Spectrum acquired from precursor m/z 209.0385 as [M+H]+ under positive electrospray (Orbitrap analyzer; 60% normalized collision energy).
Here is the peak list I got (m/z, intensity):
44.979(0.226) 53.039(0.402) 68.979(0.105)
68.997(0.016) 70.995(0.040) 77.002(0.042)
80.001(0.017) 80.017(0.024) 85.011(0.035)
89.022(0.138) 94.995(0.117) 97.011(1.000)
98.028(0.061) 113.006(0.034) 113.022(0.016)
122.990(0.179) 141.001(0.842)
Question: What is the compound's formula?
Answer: C9H8N2O2S
Question: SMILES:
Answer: O=C(O)c1cc(Cn2cccn2)cs1
